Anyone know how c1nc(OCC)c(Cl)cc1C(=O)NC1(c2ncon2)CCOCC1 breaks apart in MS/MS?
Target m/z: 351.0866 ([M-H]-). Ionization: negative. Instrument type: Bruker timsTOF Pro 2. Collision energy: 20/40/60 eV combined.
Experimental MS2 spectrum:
351.0877;31 C15H16ClN4O4-
323.0932;32 C14H16ClN4O3-
305.0822;6 C14H14ClN4O2-
295.0859;10
275.0717;9 C13H12ClN4O-
246.0310;4
224.0232;7
214.0399;23
184.9989;3
154.9776;4
152.9840;2
127.9895;7 C5H3ClNO-
126.9825;3
108.0455;3 C6H6NO-
69.0097;100 C2HN2O-
CCS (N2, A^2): 187.6
